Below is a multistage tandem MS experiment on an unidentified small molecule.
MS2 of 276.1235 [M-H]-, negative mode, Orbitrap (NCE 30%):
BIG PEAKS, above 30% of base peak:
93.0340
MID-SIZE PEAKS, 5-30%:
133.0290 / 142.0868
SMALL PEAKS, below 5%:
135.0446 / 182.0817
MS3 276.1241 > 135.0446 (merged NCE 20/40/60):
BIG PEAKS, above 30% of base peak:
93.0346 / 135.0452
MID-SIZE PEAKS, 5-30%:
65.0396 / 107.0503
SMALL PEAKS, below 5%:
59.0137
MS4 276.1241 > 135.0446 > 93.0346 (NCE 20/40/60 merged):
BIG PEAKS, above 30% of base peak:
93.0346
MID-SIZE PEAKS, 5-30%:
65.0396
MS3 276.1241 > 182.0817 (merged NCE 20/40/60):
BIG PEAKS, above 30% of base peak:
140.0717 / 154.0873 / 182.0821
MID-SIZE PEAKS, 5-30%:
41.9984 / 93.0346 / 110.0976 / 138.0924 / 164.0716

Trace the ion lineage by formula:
C15H18NO4- -(C7H11NO2)-> C8H7O2- -(C2H2O)-> C6H5O-
C15H18NO4- -(C6H6O)-> C9H12NO3-
Neutral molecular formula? C15H19NO4. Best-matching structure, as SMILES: CC1CCCN(C(=O)COc2ccccc2)C1C(=O)O.
